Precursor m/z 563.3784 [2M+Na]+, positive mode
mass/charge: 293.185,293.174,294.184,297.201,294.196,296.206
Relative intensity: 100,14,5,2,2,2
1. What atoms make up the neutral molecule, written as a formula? C14H26N2O3
2. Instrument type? Bruker timsTOF Pro 2
3. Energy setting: 40 eV
4. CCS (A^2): 237.0
